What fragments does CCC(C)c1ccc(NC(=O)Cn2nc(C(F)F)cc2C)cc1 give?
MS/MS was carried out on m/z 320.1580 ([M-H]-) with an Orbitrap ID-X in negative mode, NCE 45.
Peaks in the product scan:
MZ  RA  ion
125.051  100  C6H6FN2-
145.057  24  C6H7F2N2-
171.037  13
151.030  13
131.042  12  C5H5F2N2-
148.112  8  C10H14N-
105.045  7  C6H5N2-
111.036  5  C5H4FN2-
